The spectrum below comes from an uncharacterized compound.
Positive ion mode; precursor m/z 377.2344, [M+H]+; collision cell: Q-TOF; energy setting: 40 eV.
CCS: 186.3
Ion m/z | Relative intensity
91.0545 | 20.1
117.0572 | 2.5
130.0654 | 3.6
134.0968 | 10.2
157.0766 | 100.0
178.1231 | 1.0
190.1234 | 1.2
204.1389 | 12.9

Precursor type [M+H]+; M(neutral) = 377.2344 - 1.0073 = 376.2271 Da.
The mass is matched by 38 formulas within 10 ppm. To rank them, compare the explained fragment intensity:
C20H29FN4O2 -0.9 ppm, 100%
C23H28N4O +2.2 ppm, 100%
C21H33N2O2P -2.2 ppm, 100%
Rather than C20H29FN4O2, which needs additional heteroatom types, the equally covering C23H28N4O is selected (+2.2 ppm, RDBE 12).
Working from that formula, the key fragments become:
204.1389 C13H18NO+, loss of C10H11N3
157.0766 C10H9N2+, loss of C13H20N2O
134.0968 C9H12N+, loss of C14H17N3O
130.0654 C9H8N+, loss of C14H21N3O
91.0545 C7H7+, loss of C16H22N4O; benzyl/tropylium
Fragment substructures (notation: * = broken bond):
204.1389 *CC1CN(Cc2ccccc2)CCCO1
157.0766 *Cc1ccn(-c2ccccc2)n1
91.0545 *Cc1ccccc1
Conclusion: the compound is c1ccc(CN2CCCOC(CNCc3ccn(-c4ccccc4)n3)C2)cc1, formula C23H28N4O.
